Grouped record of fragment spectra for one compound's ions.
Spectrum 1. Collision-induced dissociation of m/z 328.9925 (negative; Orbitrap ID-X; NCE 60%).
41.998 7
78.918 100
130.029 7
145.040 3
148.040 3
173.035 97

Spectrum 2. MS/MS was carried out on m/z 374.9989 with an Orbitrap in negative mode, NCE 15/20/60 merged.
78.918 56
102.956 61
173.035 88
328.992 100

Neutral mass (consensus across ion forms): 329.9998 from 328.9925 as [M-H]-; 330.0007 from 374.9989 as [M+HCOO]-
- Anyone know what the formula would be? C15H11BrN2O2
- Top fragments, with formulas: from the [M+HCOO]- precursor, 328.992 C15H10BrN2O2-, 173.035 C9H5N2O2-, 78.918 Br-
- Structure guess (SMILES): O=C1Cc2cc(NC(=O)c3ccc(Br)cc3)ccc2N1
- Structure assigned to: 4-bromo-N-(2-oxoindolin-5-yl)benzamide
